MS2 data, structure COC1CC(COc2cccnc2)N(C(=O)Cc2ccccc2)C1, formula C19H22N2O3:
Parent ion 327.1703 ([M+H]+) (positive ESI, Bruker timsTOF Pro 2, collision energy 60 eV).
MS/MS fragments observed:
91.055 999 C7H7+
82.065 468 C5H8N+
232.134 68 C14H18NO2+
114.092 46 C6H12NO+
80.050 36 C5H6N+
CCS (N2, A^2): 250.7
